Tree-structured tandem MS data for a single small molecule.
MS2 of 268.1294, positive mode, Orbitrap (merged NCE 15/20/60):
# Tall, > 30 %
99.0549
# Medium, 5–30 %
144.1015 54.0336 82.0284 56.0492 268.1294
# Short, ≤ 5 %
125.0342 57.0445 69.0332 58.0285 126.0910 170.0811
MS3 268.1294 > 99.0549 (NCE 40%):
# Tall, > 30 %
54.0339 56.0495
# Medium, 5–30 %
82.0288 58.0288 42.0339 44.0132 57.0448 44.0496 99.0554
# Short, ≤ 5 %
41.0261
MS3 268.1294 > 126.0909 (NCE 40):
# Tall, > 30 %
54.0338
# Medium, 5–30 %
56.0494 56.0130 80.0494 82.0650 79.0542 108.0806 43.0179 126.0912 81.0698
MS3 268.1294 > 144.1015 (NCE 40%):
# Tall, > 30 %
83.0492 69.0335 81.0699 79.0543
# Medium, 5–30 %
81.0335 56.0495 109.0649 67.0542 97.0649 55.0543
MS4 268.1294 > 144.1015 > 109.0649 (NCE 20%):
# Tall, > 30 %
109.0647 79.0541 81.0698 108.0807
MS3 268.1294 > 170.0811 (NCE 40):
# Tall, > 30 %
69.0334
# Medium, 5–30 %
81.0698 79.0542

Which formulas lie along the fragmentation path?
C12H18N3O4+ -(C8H11NO3)-> C4H7N2O+
C12H18N3O4+ -(C5H6N2O3)-> C7H12NO+
C12H18N3O4+ -(C5H4N2O2)-> C7H14NO2+ -(H5NO)-> C7H9O+
C12H18N3O4+ -(C4H6N2O)-> C8H12NO3+
Which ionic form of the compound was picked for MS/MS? [M+H]+
Candidate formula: C12H17N3O4
Can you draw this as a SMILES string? Cc1cc(NC(=O)NCC2CC3COCC3O2)on1
